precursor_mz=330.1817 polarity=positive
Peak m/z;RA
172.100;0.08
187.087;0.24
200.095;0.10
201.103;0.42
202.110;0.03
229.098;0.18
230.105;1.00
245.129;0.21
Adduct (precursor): [M+H]+
Possible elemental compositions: C11H23N9OS (-0.6 ppm), C18H23N3O3 (+1.5 ppm), C17H28ClNO3 (-4.1 ppm); 17 CHNOPSFCl formulas within 5 ppm
What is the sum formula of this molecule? C18H23N3O3
Name: N-isopropyl-6,8-dimethoxy-4-methyl-1,3-dihydro-2H-pyrrolo[3,4-c]quinoline-2-carboxamide
Proposed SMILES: COc1cc(OC)c2nc(C)c3c(c2c1)CN(C(=O)NC(C)C)C3
Which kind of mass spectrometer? Orbitrap ID-X
Energy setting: NCE 60%
